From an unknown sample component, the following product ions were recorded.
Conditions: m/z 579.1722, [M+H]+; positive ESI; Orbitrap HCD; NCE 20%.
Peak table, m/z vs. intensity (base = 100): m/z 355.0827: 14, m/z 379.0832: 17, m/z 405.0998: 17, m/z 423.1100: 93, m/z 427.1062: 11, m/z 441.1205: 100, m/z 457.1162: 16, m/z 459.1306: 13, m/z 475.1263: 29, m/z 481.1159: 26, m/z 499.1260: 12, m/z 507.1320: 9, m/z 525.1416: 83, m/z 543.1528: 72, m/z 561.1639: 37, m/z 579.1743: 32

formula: C27H30O14
groups: phenol, alcohol, benzene ring
smiles: CC1OC(c2c(O)c(C3OC(CO)C(O)C(O)C3O)c3oc(-c4ccc(O)cc4)cc(=O)c3c2O)C(O)C(O)C1O
name: Isoviolanthin
